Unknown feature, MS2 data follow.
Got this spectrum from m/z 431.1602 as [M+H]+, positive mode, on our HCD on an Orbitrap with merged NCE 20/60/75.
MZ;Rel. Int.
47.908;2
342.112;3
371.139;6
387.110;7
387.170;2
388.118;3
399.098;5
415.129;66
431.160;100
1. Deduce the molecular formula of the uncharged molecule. C25H22N2O5
2. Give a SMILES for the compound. CN(C)c1ccc2c(c1)Oc1cc(N(C)C)ccc1C21OC(=O)c2cc(C(=O)O)ccc21
